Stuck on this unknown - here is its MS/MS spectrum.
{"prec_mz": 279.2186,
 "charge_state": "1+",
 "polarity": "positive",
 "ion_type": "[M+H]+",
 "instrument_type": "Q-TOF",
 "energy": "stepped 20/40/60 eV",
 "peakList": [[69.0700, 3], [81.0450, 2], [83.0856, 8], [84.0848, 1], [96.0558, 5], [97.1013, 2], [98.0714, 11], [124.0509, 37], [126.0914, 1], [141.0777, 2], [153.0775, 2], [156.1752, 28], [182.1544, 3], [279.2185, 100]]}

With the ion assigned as [M+H]+, the free molecule has mass 279.2186 - 1.0073 = 278.2113.
A 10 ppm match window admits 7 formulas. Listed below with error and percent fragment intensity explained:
C15H26N4O +2.4 ppm, 99%
C13H31N2O2P -3.6 ppm, 94%
C14H31ClN2O -4.2 ppm, 63%
Best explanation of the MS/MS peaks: C15H26N4O (+2.4 ppm, RDBE 5).
Sub-formulas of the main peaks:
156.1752 C10H22N+, loss of C5H5N3O
124.0509 C5H6N3O+, loss of C10H21N
98.0714 C4H8N3+, loss of C11H19NO
96.0558 C4H6N3+, loss of C11H21NO
83.0856 C6H11+, loss of C9H16N4O
The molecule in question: N-(1-methyl-1H-pyrazol-3-yl)-2-(2-methylpropyl)azepane-1-carboxamide (C15H26N4O), SMILES CC(C)CC1CCCCCN1C(=O)Nc1ccn(C)n1.
